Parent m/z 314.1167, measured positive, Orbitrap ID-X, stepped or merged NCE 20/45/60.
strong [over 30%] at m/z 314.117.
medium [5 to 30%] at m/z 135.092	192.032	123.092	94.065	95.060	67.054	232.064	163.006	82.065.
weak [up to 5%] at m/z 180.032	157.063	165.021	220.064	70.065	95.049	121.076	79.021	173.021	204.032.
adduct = [M+H]+
formula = C16H16ClN5
smiles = Cc1nccn1CC1CN(c2ncnc3ccc(Cl)cc23)C1
